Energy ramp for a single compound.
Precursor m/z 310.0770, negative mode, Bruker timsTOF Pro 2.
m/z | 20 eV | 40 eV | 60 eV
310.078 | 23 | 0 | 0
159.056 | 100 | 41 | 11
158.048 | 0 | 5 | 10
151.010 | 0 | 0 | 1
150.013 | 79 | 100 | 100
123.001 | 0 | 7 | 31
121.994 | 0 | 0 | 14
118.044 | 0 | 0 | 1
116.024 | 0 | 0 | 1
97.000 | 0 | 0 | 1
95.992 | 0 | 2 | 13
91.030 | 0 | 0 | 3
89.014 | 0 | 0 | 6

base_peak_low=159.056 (C9H7N2O-); base_peak_high=150.013 (C6H4N3S-)
Adduct:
[M-H]-
Empirical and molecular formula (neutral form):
C15H13N5OS
Report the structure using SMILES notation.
CC(Nc1ncnc2sccc12)c1ccc2[nH]c(=O)[nH]c2c1
